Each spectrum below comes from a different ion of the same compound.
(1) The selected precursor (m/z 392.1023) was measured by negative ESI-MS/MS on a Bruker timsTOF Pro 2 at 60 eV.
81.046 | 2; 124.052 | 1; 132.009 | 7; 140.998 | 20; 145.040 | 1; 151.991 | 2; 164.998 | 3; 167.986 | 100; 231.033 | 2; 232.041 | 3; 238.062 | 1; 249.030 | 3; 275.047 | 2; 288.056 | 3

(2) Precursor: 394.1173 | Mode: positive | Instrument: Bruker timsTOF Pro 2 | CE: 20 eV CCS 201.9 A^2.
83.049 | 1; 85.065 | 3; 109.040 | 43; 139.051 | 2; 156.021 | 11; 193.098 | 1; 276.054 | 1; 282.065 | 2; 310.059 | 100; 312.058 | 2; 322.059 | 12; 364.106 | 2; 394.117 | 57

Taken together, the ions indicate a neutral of 393.1096 from 392.1023 as [M-H]-, 393.1100 from 394.1173 as [M+H]+.
Elemental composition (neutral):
C18H20ClN3O5
Product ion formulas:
from the [M+H]+ precursor, 322.059 C14H13ClN3O4+, 310.059 C13H13ClN3O4+, 156.021 C7H7ClNO+, 109.040 C5H5N2O+, 85.065 C5H9O+
Deduced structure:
Cc1cc(C(=O)Nc2ccc(OCC(=O)O)c(Cl)c2)n(C2CCOCC2)n1
Proper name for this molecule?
2-{2-chloro-4-[3-methyl-1-(oxan-4-yl)-1H-pyrazole-5-amido]phenoxy}acetic acid
